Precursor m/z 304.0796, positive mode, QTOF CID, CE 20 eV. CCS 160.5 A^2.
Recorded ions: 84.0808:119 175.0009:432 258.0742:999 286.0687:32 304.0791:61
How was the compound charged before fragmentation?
[M+H]+
What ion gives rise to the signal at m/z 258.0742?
C12H11F3NO2+
Which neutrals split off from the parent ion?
H2O (water) to 286.0687, CH2O2 (formic acid (or H2O + CO)) to 258.0742
What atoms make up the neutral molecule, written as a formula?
C13H12F3NO4
Name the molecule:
1-(2,4,5-trifluoro-3-hydroxybenzoyl)piperidine-2-carboxylic acid
Proposed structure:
O=C(O)C1CCCCN1C(=O)c1cc(F)c(F)c(O)c1F
